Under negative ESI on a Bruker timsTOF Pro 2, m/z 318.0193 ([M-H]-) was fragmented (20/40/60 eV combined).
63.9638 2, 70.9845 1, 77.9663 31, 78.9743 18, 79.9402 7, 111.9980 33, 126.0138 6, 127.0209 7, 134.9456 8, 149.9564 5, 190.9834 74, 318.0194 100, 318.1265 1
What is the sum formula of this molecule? C11H11F2N3O2S2. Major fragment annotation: 78.9743 HNO2S-, 77.9663 NO2S-. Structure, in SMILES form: CN(Cc1ccc(F)c(F)c1)c1ncc(S(N)(=O)=O)s1.
